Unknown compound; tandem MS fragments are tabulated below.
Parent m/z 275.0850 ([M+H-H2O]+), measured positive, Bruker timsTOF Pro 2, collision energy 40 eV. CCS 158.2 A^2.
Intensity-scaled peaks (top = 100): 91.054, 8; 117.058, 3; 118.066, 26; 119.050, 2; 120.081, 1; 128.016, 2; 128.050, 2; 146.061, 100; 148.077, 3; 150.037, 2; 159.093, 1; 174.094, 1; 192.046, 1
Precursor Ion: C14H15N2O2S+
Fragments: 146.061 C9H8NO+, 118.066 C8H8N+, 91.054 C7H7+
Formula: C14H16N2O3S
Smiles: Cc1ccc(NC(=O)CS(=O)Cc2cc(C)on2)cc1
